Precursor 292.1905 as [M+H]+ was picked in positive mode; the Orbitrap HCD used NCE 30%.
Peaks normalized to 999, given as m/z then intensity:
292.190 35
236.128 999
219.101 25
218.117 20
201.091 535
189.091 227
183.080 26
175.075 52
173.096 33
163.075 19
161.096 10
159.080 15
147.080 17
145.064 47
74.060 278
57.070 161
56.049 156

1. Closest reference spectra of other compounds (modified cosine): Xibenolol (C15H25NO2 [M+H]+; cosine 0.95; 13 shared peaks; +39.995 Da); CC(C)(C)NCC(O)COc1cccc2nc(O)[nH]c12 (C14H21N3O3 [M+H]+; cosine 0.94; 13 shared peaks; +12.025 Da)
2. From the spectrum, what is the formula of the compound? C17H25NO3
3. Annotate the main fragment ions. 236.128 C13H18NO3+, 201.091 C13H13O2+, 189.091 C12H13O2+, 74.060 C3H8NO+, 57.070 C4H9+
4. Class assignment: Tetralins
5. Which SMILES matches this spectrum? C(O)(CNC(C)(C)C)COc1cccc2c1CCCC2=O
6. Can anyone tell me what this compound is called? Levobunolol
